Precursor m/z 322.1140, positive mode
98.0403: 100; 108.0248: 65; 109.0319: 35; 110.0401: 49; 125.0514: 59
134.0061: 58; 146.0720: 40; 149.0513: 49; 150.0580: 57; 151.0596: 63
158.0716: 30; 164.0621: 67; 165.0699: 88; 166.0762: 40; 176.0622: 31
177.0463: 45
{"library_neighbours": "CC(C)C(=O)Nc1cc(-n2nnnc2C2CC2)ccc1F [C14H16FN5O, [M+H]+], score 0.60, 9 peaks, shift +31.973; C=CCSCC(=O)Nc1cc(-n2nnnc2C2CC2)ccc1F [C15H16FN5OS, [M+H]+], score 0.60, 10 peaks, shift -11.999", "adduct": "[M+H]+", "candidate_formulas": "C13H15N5O5 (-1.9 ppm), C14H16FN5OS (+2.4 ppm), C10H21F2NO6S (+3.0 ppm); 49 CHNOPSFCl formulas within 10 ppm", "formula": "C14H16FN5OS", "fragments": "110.0401 C6H5FN+, 109.0319 C6H4FN+, 108.0248 C6H3FN+", "smiles": "C=C(C)CSCC(=O)Nc1cc(-n2nnnc2C)ccc1F", "instrument": "Bruker timsTOF Pro 2", "collision_energy": "60 eV", "ccs": "180.3"}
